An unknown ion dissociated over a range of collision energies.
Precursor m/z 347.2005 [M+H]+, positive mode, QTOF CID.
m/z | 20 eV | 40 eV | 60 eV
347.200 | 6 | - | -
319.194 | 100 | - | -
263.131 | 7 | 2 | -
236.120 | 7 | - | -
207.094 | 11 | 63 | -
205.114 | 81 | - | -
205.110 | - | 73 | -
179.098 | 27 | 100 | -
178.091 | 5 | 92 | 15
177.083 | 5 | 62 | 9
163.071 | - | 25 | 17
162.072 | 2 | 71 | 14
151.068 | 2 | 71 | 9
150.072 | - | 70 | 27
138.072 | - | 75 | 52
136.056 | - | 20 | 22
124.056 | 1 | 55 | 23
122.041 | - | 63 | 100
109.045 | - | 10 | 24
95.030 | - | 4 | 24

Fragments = 207.094 C11H12FN2O+, 205.114 C12H14FN2+, 205.110 C10H13N4O+, 179.098 C10H12FN2+, 178.091 C10H11FN2+, 177.083 C10H10FN2+, 162.072 C10H9FN+, 151.068 C8H8FN2+
Formula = C17H23FN6O
Smiles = CC(C)(C)c1nnnn1CC(=O)N1CCN(c2ccccc2F)CC1
